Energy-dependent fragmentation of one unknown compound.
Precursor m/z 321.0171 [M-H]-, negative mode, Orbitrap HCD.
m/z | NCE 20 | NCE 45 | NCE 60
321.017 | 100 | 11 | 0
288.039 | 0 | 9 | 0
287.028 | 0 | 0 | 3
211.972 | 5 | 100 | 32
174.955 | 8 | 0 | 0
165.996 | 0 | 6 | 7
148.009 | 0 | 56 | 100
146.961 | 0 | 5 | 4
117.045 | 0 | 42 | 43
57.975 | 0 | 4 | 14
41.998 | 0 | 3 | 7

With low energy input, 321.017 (C14H10FN2O2S2-) is the prominent product ion; with high energy input, 148.009 (C7H4N2S-) is.
Question: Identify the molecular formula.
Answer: C14H11FN2O2S2
Question: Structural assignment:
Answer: c1cc(CSC2=NS(=O)(=O)c3ccccc3N2)ccc1F
